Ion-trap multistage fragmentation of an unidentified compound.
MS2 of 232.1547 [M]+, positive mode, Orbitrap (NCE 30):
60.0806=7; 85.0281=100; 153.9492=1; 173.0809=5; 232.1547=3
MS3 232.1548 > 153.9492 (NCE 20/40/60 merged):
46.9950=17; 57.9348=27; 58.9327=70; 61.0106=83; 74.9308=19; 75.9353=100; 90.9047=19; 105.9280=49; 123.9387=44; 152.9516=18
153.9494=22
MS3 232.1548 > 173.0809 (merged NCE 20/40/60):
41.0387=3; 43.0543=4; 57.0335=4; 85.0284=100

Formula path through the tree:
C11H22NO4+ -(C3H9N)-> C8H13O4+
Molecular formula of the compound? C11H22NO4+
So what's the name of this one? Isobutyryl-L-carnitine
Candidate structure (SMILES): CC(C)C(=O)OC(CC(=O)O)C[N+](C)(C)C
